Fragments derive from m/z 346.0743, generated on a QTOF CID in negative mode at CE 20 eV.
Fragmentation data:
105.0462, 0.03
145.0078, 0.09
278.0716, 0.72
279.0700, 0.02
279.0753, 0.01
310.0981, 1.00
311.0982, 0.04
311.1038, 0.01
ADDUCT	[M+Cl]-
FORMULA	C12H17N5O3S
FRAGMENTS	310.0981 C12H16N5O3S-; 278.0716 C11H12N5O2S-; 145.0078 C4H5N2O2S-
NEUTRAL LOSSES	ClH (hydrogen chloride) to 310.0981
SMILES	COC1CC(c2ncc[nH]2)N(S(=O)(=O)c2cnn(C)c2)C1
